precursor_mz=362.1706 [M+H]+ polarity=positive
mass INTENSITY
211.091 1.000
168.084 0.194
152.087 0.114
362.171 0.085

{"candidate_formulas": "C19H24FN3OS (+2.5 ppm), C12H29Cl2N5O3 (-3.9 ppm), C14H19N9O3 (+6.2 ppm), C17H28ClNO5 (-6.3 ppm); 67 CHNOPSFCl formulas within 10 ppm", "formula": "C19H24FN3OS", "fragments": "211.091 C10H15N2OS+; 168.084 C9H14NS+; 152.087 C9H11FN+", "groups": "urea, benzene ring, thiazole, aryl fluoride", "smiles": "CC(NC(=O)N1CCc2cc(F)ccc2C1)c1nc(C(C)(C)C)cs1", "instrument": "Bruker timsTOF Pro 2", "collision_energy": "20 eV", "ccs": "190.4"}
